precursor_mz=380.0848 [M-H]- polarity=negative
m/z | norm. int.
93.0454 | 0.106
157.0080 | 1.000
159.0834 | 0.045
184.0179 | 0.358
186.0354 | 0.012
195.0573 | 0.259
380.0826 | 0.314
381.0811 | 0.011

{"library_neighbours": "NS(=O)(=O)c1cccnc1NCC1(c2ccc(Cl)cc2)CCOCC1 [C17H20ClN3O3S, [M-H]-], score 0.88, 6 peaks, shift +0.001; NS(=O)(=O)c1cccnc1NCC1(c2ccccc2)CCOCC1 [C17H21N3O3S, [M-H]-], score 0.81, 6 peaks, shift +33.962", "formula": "C17H20ClN3O3S", "fragments": "184.0179 C6H6N3O2S-; 157.0080 C5H5N2O2S-; 93.0454 C5H5N2-", "groups": "sulfonamide; benzene ring; pyridine; aryl chloride", "smiles": "NS(=O)(=O)c1cccnc1NCC1(c2cccc(Cl)c2)CCOCC1", "instrument": "Bruker timsTOF Pro 2", "collision_energy": "40 eV", "ccs": "184.8"}
